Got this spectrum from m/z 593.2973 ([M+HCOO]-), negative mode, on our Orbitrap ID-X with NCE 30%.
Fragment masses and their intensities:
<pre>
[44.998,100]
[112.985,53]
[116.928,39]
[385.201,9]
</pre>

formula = C30H44O9
smiles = COC1CC(OC2CCC3(C=O)C4CCC5(C)C(C6=CC(=O)OC6)CCC5(O)C4CCC3(O)C2)OC(C)C1O
name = Cymarin
